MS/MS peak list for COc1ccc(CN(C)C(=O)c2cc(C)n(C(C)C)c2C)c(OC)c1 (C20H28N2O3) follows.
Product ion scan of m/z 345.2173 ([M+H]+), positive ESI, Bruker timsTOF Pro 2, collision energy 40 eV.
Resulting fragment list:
77.039 (4) "C6H5+"
91.055 (9) "C7H7+"
121.065 (54) "C8H9O+"
122.061 (26) "C7H8NO+"
151.076 (100) "C9H11O2+"
164.108 (54) "C10H14NO+"
CCS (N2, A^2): 187.8
